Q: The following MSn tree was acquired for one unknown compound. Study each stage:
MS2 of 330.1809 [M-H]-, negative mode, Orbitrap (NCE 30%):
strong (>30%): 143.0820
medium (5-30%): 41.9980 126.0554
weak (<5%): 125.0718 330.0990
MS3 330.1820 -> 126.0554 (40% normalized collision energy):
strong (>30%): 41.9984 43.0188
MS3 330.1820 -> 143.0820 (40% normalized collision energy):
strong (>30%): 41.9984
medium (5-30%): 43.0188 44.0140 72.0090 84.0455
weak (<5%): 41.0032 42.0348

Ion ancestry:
C18H24N3O3- -(C12H16N2O)-> C6H8NO2-
C18H24N3O3- -(C12H13NO)-> C6H11N2O2-
1. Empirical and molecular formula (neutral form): C18H25N3O3
2. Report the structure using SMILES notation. Cc1ccc2c(c1)C(NC(=O)NCC1CCC(C(N)=O)O1)C(C)C2
